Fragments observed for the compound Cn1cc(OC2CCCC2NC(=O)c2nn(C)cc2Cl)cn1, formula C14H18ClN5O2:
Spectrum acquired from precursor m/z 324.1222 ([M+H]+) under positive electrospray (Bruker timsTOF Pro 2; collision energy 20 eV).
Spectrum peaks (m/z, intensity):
|mass/charge|Relative intensity|annotation|
|:-:|:-:|:-:|
|99.0558|25|C4H7N2O+|
|143.0011|1000|C5H4ClN2O+|
|160.0276|135|C5H7ClN3O+|
|165.1025|43|C9H13N2O+|
|226.0746|881|C10H13ClN3O+|
|324.1227|398|C14H19ClN5O2+|
